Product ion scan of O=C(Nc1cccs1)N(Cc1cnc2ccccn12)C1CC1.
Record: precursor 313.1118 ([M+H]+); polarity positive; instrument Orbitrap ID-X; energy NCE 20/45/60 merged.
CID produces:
313.112 1000, 119.060 988, 188.118 618, 132.068 493, 131.060 276, 70.065 80, 96.044 37, 160.087 30
